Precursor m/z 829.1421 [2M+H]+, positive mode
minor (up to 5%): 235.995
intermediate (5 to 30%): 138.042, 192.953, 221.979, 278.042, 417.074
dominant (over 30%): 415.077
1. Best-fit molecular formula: C15H16ClFN6O3S
2. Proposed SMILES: CC(C)CC(NS(=O)(=O)c1ccc(F)c(Cl)c1)c1nc(-c2nnc[nH]2)no1
3. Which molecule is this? 3-chloro-4-fluoro-N-{3-methyl-1-[3-(4H-1,2,4-triazol-3-yl)-1,2,4-oxadiazol-5-yl]butyl}benzene-1-sulfonamide
4. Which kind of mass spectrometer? Bruker timsTOF Pro 2
5. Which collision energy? 20/40/60 eV combined
6. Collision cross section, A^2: 272.2
